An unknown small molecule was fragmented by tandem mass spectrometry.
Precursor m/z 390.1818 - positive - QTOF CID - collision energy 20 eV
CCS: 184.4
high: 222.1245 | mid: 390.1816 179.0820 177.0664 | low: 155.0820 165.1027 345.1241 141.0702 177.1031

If [M+H]+ is correct, the neutral compound is 390.1818 - 1.0073 = 389.1745 Da.
Candidate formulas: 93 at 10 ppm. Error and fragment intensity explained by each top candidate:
C16H23N9OS -0.3 ppm, 100%
C20H24FN3O4 -1.4 ppm, 100%
C23H23N3O3 +1.5 ppm, 100%
Rather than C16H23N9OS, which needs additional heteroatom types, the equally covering C23H23N3O3 is selected (+1.5 ppm, RDBE 14).
Main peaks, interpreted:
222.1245 C11H16N3O2+, loss of C12H8O
179.0820 C9H11N2O2+, loss of C14H13NO
177.0664 C9H9N2O2+, loss of C14H15NO
Best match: CN(C)C(=O)c1ncoc1C1C2CC1N(C(=O)Cc1ccc3ccccc3c1)C2 [C23H23N3O3]
